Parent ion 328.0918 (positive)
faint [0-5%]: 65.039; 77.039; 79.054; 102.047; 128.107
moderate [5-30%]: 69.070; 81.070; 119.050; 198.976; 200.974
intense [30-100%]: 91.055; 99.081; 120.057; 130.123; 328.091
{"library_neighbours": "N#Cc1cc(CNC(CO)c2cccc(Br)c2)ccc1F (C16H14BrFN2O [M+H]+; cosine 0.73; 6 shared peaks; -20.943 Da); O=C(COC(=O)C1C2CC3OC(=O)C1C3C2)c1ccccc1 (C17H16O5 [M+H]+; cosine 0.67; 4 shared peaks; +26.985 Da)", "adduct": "[M+H]+", "neutral_mass": "327.0834", "formula": "C15H22BrNO2", "precursor_ion": "C15H23BrNO2+", "fragments": "198.976 C8H8BrO+, 130.123 C7H16NO+, 120.057 C8H8O+, 119.050 C8H7O+, 99.081 C6H11O+, 91.055 C7H7+, 81.070 C6H9+, 69.070 C5H9+", "smiles": "CN(CC1CCOCC1)C(CO)c1cccc(Br)c1", "instrument": "Bruker timsTOF Pro 2", "collision_energy": "20/40/60 eV combined", "ccs": "171.5"}
